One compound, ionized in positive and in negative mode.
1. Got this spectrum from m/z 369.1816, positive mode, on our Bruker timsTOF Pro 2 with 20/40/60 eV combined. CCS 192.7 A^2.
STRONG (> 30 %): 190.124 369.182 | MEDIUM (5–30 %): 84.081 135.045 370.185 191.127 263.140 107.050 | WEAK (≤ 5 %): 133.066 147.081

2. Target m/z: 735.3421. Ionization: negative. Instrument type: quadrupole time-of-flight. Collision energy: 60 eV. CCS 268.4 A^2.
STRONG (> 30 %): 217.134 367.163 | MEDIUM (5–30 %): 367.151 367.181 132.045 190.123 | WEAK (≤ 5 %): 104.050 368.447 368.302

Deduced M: 368.1743 from 369.1816 as [M+H]+, 368.1747 from 735.3421 as [2M-H]-.
formula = C21H24N2O4
fragments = from the [M+H]+ precursor, 263.140 C14H19N2O3+, 190.124 C12H16NO+, 135.045 C8H7O2+, 107.050 C7H7O+, 84.081 C5H10N+
smiles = CC1CN(C(C)C(=O)NCc2ccc(C(=O)O)cc2)Cc2ccccc2O1
